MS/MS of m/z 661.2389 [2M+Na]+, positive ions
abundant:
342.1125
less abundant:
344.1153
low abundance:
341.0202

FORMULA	C17H21NO3S
PRECURSOR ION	C34H42N2NaO6S2+
INSTRUMENT	Bruker timsTOF Pro 2
COLLISION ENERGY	40 eV
CCS	236.5
